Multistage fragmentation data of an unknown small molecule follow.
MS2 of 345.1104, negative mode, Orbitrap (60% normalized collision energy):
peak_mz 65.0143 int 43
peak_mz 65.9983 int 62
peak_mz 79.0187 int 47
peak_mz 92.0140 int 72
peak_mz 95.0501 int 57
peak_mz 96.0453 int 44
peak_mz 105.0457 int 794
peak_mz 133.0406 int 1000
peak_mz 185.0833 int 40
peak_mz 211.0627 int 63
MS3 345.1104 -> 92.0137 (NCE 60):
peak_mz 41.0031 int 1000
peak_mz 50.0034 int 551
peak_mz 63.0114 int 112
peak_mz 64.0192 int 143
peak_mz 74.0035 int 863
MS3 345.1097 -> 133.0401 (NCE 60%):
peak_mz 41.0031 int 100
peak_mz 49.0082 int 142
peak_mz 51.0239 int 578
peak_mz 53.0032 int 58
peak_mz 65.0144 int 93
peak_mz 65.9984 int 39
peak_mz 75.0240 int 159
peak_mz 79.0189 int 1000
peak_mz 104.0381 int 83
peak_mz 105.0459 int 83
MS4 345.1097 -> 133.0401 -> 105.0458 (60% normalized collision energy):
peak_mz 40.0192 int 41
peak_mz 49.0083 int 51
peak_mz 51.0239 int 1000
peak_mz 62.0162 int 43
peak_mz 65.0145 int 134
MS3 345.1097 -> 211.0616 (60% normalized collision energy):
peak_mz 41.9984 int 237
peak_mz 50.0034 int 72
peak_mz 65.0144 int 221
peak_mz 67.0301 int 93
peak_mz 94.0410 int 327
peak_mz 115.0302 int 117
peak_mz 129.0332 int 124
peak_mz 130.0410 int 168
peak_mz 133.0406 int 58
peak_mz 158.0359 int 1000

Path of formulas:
C18H13N6O2- -(C11H8N4O)-> C7H5N2O- -(CO)-> C6H5N2-
C18H13N6O2- -(C7H6N2O)-> C11H7N4O-
Question: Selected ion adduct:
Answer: [M-H]-
Question: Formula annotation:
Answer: C18H14N6O2
Question: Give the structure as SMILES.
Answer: O=C(Nc1ccc(Nc2ncccn2)cc1)c1cn[nH]c1-c1ccco1
Question: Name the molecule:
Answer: 5-(furan-2-yl)-N-{4-[(pyrimidin-2-yl)amino]phenyl}-1H-pyrazole-4-carboxamide
